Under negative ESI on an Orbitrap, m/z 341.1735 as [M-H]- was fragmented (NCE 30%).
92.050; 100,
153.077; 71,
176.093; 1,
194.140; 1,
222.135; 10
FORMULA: C17H22N6O2
PRECURSOR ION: C17H21N6O2-
FRAGMENTS: 222.135 C10H16N5O-; 92.050 C6H6N-
SMILES: CN(C)c1nc(N2CCOCC2)ncc1NC(=O)Nc1ccccc1
